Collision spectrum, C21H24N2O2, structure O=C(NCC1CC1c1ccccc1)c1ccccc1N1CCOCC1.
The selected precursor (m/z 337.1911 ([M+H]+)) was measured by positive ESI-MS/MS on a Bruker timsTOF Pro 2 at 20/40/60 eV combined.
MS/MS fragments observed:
337.192 59; 190.087 100; 160.076 25; 144.082 48; 132.082 18; 117.058 16; 105.034 16; 91.055 24
Collision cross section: 182.4
